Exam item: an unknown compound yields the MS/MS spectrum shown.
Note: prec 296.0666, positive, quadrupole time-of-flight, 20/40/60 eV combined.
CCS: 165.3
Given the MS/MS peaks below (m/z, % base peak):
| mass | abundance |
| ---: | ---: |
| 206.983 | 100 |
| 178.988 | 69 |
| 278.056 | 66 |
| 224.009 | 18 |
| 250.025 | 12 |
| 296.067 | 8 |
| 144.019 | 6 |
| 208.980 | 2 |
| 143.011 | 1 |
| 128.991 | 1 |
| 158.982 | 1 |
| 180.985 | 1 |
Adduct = [M+H]+
Formula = C12H13ClF3NO2
Smiles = CC(CCO)NC(=O)c1cc(Cl)cc(C(F)(F)F)c1
